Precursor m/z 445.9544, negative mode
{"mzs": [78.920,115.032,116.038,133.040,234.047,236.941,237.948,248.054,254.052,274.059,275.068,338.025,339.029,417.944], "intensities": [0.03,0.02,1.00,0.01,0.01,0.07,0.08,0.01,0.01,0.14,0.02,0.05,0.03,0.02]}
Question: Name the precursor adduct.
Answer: [M-H]-
Question: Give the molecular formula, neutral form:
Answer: C14H9BrF3N5O2S
Question: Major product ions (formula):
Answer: 237.948 C7H4BrF3N-; 78.920 Br-
Question: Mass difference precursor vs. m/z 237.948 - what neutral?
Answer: C7H4N4O2S
Question: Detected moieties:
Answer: aniline nitrogen; sulfonamide; benzene ring; trifluoromethyl; aryl bromide
Question: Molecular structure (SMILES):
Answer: O=S(=O)(Nc1ccc(Br)c(C(F)(F)F)c1)c1cccc(-n2cnnn2)c1
Question: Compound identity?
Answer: N-[4-bromo-3-(trifluoromethyl)phenyl]-3-(1H-1,2,3,4-tetrazol-1-yl)benzene-1-sulfonamide
Question: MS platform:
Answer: Bruker timsTOF Pro 2
Question: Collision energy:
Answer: 40 eV
Question: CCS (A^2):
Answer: 182.2
